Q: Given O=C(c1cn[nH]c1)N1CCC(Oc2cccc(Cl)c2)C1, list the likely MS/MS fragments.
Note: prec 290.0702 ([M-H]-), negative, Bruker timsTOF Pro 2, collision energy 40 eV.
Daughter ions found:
126.9955 = 100 "C6H4ClO-"
162.0673 = 39 "C8H8N3O-"
94.0178 = 18
95.0254 = 3 "C4H3N2O-"
